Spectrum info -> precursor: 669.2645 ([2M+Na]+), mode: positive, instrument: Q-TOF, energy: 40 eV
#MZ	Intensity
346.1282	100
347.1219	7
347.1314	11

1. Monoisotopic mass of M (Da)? 323.1382
2. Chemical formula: C17H17N5O2
3. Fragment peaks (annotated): 346.1282 C17H17N5NaO2+
4. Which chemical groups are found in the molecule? amide; lactam; benzene ring; indole; pyrazole
5. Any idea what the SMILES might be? Cn1cc(N2CCC(NC(=O)c3ccc4cc[nH]c4c3)C2=O)cn1
